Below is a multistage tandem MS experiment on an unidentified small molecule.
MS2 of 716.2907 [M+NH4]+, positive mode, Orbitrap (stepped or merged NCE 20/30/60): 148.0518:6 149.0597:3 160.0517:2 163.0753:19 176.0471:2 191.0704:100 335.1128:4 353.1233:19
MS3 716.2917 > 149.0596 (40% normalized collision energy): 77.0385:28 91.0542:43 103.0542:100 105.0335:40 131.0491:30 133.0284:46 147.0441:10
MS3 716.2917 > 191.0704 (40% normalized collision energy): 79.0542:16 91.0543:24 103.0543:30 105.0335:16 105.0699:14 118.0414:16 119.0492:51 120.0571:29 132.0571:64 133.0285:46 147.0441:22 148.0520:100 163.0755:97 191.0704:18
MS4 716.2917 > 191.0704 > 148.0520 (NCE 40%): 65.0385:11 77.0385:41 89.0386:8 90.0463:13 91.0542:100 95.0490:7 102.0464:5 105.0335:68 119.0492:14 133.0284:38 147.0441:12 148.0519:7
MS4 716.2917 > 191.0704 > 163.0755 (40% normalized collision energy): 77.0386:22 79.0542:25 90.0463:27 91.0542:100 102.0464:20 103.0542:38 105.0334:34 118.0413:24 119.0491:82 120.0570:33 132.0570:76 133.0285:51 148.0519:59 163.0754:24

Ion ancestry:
C36H46NO14+ -(C27H37NO12)-> C9H9O2+
C36H46NO14+ -(C25H35NO11)-> C11H11O3+ -(C2H3O)-> C9H8O2+
C36H46NO14+ -(C25H35NO11)-> C11H11O3+ -(CO)-> C10H11O2+
{"formula": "C36H42O14", "smiles": "COc1ccc(C=CC(=O)OCC2OC(OC(CCc3ccc(O)c(O)c3)CC(=O)CCc3ccc(O)c(O)c3)C(O)C(O)C2O)cc1OC"}
